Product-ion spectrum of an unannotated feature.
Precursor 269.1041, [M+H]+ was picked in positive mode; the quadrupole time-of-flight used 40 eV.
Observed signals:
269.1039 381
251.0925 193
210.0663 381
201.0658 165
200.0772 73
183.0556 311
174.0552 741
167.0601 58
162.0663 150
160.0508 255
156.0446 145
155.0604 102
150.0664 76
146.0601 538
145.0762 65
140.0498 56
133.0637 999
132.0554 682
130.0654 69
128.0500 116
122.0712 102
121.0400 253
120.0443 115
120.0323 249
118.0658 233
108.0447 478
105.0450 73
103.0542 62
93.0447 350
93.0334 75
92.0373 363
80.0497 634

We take [M+H]+, so the intact neutral weighs 269.1041 - 1.0073 = 268.0968 Da.
Formula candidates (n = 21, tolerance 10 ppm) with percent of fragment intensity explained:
C11H13FN4O3 -1.3 ppm, 89%
C14H12N4O2 +3.0 ppm, 99%
C9H13ClN8 +6.2 ppm, 94%
C11H16N4O2S -9.6 ppm, 83%
Flag: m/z 251.0925 has no C9H13ClN8-derived formula; C14H12N4O2 gives C14H11N4O+.
Record: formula C14H12N4O2; mass accuracy +3.0 ppm; RDBE 11; chosen by fragment support.
Key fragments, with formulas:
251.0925 C14H11N4O+, loss of water (H2O)
160.0508 C8H6N3O+, loss of C6H7NO
132.0554 C7H6N3+, loss of C7H7NO2
108.0447 C6H6NO+, loss of C8H7N3O
80.0497 C5H6N+, loss of C9H7N3O2
Rough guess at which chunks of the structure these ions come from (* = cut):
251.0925 *c1ccccc1NC(=O)c1ccc2nnc(C)n2c1
160.0508 *C(=O)c1ccc2nnc(C)n2c1
132.0554 *c1ccc2nnc(C)n2c1
108.0447 *Nc1ccccc1O
The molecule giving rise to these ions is Cc1nnc2ccc(C(=O)Nc3ccccc3O)cn12 (C14H12N4O2).
